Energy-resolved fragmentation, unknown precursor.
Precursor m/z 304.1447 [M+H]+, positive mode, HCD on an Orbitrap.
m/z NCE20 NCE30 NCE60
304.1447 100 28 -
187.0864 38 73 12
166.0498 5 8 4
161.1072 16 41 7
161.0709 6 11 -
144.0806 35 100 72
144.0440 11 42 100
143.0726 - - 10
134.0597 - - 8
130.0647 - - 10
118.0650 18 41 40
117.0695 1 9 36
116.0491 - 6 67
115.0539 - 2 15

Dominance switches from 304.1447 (C19H18N3O+) to 144.0440 (C9H6NO+) across the collision energy range.
- Propose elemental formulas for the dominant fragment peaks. 187.0864 C11H11N2O+; 161.1072 C10H13N2+; 161.0709 C9H9N2O+; 144.0806 C10H10N+; 144.0440 C9H6NO+; 143.0726 C10H9N+; 130.0647 C9H8N+; 118.0650 C8H8N+
- Deduce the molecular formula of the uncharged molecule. C19H17N3O
- Compound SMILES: O=C(NN=C1CCCc2ccccc21)c1c[nH]c2ccccc12
